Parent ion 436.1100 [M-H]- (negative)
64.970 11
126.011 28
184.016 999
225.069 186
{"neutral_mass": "437.1176", "formula": "C20H24ClN3O4S", "precursor_ion": "C20H23ClN3O4S-", "smiles": "S(=O)(=O)(CCNC(=O)COc1ccc(Cl)cc1)N1CCN(c2ccccc2)CC1", "instrument": "Orbitrap ID-X", "collision_energy": "20% (normalized)"}
